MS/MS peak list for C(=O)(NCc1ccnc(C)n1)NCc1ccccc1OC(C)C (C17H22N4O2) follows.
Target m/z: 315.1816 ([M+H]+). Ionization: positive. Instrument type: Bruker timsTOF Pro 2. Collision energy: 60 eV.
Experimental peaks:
107.0497:100.0%
95.0608:72.4%
77.0387:64.9%
107.0610:43.0%
79.0544:36.3%
124.0874:16.7%
122.0718:14.1%
80.0497:13.5%
91.0547:10.2%
83.0603:8.0%
150.0670:6.8%
97.0765:5.9%
